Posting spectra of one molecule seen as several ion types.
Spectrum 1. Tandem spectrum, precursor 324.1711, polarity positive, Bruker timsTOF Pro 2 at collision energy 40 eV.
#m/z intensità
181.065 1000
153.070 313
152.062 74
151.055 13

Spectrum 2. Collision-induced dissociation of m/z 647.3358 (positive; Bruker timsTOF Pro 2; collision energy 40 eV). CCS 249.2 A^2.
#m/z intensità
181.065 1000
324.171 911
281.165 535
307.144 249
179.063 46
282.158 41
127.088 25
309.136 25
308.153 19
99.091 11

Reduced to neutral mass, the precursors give 323.1638 from 324.1711 as [M+H]+; 323.1643 from 647.3358 as [2M+H]+.
Neutral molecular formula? C19H21N3O2
Write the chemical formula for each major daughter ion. from the [M+H]+ precursor, 181.065 C13H9O+, 153.070 C12H9+, 152.062 C12H8+
Compound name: 4-{[1,1'-biphenyl]-4-carbonyl}-1,4-diazepane-1-carboxamide
Putative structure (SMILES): NC(=O)N1CCCN(C(=O)c2ccc(-c3ccccc3)cc2)CC1
